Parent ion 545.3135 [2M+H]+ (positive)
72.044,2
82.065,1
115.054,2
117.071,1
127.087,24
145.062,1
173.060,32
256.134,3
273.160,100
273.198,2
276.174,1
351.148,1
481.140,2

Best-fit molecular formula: C16H20N2O2
Which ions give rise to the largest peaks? 273.160 C16H21N2O2+; 173.060 C11H9O2+; 127.087 C6H11N2O+
Which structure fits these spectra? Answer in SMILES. Cc1c(C(=O)N2CCC(CN)C2)oc2c(C)cccc12
Instrument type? Bruker timsTOF Pro 2
Energy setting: stepped 20/40/60 eV
CCS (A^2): 227.6
